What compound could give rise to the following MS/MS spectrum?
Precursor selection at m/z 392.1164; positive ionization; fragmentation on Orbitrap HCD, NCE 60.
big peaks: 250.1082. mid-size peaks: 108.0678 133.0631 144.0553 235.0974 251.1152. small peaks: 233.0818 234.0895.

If [M+H]+ is correct, the neutral compound is 392.1164 - 1.0073 = 391.1091 Da.
Mass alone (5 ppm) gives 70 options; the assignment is C20H17N5O2S, error -3.0 ppm, RDBE 15.
Fragment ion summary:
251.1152 C14H13N5+, loss of C6H5O2S
250.1082 C14H12N5+, loss of C6H6O2S
235.0974 C14H11N4+, loss of C6H7NO2S
108.0678 C6H8N2+, loss of C14H10N3O2S
Structural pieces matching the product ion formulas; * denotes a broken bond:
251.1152 *Nc1nc2ccccc2nc1Nc1ccc(N)cc1
250.1082 *Nc1nc2ccccc2nc1Nc1ccc(N)cc1
235.0974 *c1nc2ccccc2nc1Nc1ccc(N)cc1
108.0678 *Nc1ccc(N)cc1
So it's Nc1ccc(Nc2nc3ccccc3nc2NS(=O)(=O)c2ccccc2)cc1, which fits C20H17N5O2S.
